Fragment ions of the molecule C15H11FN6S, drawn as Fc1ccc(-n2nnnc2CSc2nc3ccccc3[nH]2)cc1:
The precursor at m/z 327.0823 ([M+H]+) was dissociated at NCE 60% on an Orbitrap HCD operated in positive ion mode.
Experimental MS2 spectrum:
strong (>30%): 113.040 119.060 [C7H7N2+] 122.040 123.035 149.051 151.032 [C7H7N2S+]
medium (5-30%): 93.057 97.010 150.025 163.032 [C8H7N2S+]
weak (<5%): 75.023 [C6H3+] 149.017 [C7H5N2S+]
